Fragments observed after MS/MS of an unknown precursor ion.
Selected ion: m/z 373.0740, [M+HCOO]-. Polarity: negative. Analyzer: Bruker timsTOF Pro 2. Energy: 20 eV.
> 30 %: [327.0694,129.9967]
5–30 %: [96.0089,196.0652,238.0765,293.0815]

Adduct [M+HCOO]- -> M = 373.0740 - 44.9982 = 328.0758 Da
88 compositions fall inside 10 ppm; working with C13H17ClN4O2S (-0.8 ppm; RDBE 7).
Candidate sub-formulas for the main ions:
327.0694 C13H16ClN4O2S-, loss of formic acid from the adduct (CH2O2)
238.0765 C11H13ClN3O-, loss of C3H5NO3S
129.9967 C4H4NO2S-, loss of C10H14ClN3O2
Bond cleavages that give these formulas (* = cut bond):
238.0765 *CC(=O)N1CCN(c2cc(Cl)ccn2)CC1
129.9967 *C(=O)CSCC(N)=O
Record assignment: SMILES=C1CN(C(=O)CSCC(N)=O)CCN1c1cc(Cl)ccn1; formula=C13H17ClN4O2S
